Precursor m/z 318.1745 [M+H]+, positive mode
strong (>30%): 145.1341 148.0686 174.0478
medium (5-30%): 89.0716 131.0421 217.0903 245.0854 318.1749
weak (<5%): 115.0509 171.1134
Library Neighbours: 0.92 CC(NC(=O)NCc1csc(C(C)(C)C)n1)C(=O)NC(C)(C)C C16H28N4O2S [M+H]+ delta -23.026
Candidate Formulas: C16H23N5S (-0.6 ppm), C10H22F3N5O3 (-0.8 ppm), C13H21F2N5O2 (+2.8 ppm), C13H24FN5OS (-4.2 ppm); 21 CHNOPSFCl formulas within 10 ppm
Formula: C13H21F2N5O2
Smiles: CC(NC(=O)NCc1nccn1C(F)F)C(=O)NC(C)(C)C
Instrument: Bruker timsTOF Pro 2
Collision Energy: 20 eV
Ccs: 170.6
